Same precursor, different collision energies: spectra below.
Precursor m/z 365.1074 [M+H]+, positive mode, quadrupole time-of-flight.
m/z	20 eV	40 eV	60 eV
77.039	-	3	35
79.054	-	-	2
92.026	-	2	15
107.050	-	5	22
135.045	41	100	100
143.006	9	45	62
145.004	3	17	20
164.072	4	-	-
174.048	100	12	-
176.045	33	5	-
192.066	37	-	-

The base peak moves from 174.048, C8H10ClFN+, at the lowest energy to 135.045, C8H7O2+, at the highest.
Q: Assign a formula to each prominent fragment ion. 192.066 C10H10NO3+, 174.048 C8H10ClFN+, 143.006 C7H5ClF+, 135.045 C8H7O2+, 77.039 C6H5+. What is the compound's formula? C18H18ClFN2O3. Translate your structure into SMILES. COc1ccc(C(=O)NCC(=O)N(C)Cc2c(F)cccc2Cl)cc1.
